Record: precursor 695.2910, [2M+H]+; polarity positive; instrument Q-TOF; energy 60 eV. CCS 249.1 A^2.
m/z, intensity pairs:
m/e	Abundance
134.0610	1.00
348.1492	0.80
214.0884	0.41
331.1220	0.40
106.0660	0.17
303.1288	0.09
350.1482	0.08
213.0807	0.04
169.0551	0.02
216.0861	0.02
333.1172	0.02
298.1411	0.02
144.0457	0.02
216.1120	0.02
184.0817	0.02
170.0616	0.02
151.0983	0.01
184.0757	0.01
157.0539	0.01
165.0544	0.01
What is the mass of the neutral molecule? 347.1416
Which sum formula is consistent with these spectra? C16H21N5O2S
Assigned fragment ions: 331.1220 C16H19N4O2S+, 303.1288 C15H19N4OS+, 213.0807 C8H13N4OS+, 134.0610 C8H8NO+, 106.0660 C7H8N+
Which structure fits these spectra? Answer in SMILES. CCn1c(SCc2ccc(C(N)=O)cc2)nnc1N1CCOCC1
